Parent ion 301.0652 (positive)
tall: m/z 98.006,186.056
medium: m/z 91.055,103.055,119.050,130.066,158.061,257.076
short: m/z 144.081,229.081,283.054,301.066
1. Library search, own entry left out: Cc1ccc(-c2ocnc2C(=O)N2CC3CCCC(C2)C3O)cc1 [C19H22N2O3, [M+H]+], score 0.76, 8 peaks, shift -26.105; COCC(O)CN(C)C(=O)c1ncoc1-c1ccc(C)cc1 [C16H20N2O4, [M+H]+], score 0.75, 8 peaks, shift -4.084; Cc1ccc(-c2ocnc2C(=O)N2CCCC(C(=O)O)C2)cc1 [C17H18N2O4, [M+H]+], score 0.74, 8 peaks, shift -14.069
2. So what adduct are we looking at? [M+H]+
3. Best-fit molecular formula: C15H12N2O3S
4. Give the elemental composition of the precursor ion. C15H13N2O3S+
5. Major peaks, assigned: 257.076 C14H13N2OS+, 186.056 C11H8NO2+, 158.061 C10H8NO+, 130.066 C9H8N+, 98.006 C4H4NS+, 91.055 C7H7+
6. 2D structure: Cc1ccc(-c2ocnc2C(=O)OCc2nccs2)cc1
7. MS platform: Bruker timsTOF Pro 2
8. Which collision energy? 20/40/60 eV combined
9. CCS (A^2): 167.8
